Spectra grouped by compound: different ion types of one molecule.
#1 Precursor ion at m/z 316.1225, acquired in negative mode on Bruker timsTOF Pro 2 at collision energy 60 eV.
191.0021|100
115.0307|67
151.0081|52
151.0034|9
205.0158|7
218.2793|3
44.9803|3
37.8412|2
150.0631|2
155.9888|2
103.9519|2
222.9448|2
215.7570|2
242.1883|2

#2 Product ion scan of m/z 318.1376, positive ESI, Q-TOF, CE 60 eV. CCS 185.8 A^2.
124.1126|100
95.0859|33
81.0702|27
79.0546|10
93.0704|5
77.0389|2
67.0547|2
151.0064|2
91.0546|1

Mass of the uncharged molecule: 317.1298 from 316.1225 as [M-H]-; 317.1303 from 318.1376 as [M+H]+.
- Assigned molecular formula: C17H20ClN3O
- Product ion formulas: from the [M+H]+ precursor, 124.1126 C8H14N+, 95.0859 C7H11+, 93.0704 C7H9+, 81.0702 C6H9+, 79.0546 C6H7+
- Tentative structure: N#Cc1ccc(NC(=O)CCN2CC3CCCC3C2)cc1Cl
